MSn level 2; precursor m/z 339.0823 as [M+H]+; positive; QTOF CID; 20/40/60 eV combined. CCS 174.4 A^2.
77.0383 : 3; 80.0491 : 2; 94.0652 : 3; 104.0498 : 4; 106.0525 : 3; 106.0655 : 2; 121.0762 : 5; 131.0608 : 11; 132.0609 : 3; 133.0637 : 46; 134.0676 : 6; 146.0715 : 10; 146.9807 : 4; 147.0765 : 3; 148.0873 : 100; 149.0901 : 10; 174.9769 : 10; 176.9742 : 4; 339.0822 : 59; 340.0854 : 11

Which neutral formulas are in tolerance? C15H13ClF2N4O (+1.3 ppm), C11H14N8OS2 (+5.4 ppm), C11H19Cl2F3N2O2 (-7.5 ppm), C13H15FN6S2 (-9.9 ppm); 111 CHNOPSFCl formulas within 10 ppm. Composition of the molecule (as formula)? C15H13ClF2N4O. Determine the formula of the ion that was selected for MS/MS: C15H14ClF2N4O+. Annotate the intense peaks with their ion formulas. 148.0873 C8H10N3+; 146.0715 C8H8N3+; 131.0608 C8H7N2+. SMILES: Nc1ccc(C2CCCN2C(=O)c2ccc(F)c(Cl)c2F)nn1.
